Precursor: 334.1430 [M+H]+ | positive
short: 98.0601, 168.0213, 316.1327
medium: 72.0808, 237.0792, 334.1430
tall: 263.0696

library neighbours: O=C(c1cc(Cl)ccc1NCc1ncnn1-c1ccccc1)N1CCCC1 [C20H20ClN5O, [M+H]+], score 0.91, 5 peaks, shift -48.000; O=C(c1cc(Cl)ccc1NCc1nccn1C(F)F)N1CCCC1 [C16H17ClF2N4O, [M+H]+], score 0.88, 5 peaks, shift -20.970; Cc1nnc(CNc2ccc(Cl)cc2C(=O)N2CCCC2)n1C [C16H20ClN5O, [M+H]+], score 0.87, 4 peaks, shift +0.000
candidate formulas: C16H20ClN5O (+0.3 ppm), C15H20N5O2P (+0.8 ppm), C12H21FN5O3P (-2.6 ppm); 28 CHNOPSFCl formulas within 5 ppm
formula: C16H20ClN5O
fragments: 263.0696 C12H12ClN4O+; 237.0792 C12H14ClN2O+; 168.0213 C8H7ClNO+; 72.0808 C4H10N+
rdbe: 9
smiles: CCn1ncnc1CNc1ccc(Cl)cc1C(=O)N1CCCC1
instrument: Orbitrap ID-X
collision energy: 20% (normalized)
